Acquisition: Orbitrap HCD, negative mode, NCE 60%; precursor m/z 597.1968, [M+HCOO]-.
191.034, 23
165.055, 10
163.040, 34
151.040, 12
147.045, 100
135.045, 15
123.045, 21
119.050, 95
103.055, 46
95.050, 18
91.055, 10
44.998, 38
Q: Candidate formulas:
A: C19H25F5N10O4 (+1.0 ppm), C30H32O10 (-1.7 ppm), C20H36ClF3N4O6S (-1.8 ppm), C26H40Cl2FO5P (+2.1 ppm), C24H33F4N2O6P (-4.8 ppm); 267 CHNOPSFCl formulas within 5 ppm
Q: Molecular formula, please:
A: C30H32O10
Q: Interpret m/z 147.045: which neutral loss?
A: C22H26O10
Q: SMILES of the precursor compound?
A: CC(C)=CC(O)C12OC1C(=O)C1=C(C2=O)C2OC(C)C1C1C(C)OC=C3C(=O)C4(C(O)C=C(C)C)OC4C(=O)C321
